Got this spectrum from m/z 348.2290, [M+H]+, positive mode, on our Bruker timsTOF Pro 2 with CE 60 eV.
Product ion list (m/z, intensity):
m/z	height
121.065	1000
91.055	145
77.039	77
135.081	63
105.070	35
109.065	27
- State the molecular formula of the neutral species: C19H29N3O3
- Write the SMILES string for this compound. CCC1C(=O)NCCN1CC(=O)NC(c1ccc(OC)cc1)C(C)C
- Best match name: 2-(2-ethyl-3-oxopiperazin-1-yl)-N-[1-(4-methoxyphenyl)-2-methylpropyl]acetamide
